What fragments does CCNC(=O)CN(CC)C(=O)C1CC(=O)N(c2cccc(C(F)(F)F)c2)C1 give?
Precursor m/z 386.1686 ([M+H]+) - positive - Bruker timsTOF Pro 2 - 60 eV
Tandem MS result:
112.0767 9% / 127.0365 9% / 130.0660 7% / 131.0728 8% / 145.0267 31%
154.0468 5% / 159.0416 4% / 172.0379 69% / 173.0330 5% / 174.0534 100%
180.0630 24% / 188.0688 20% / 200.0693 24% / 208.0577 19% / 214.0852 18%
228.0643 18%
CCS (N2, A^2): 188.5
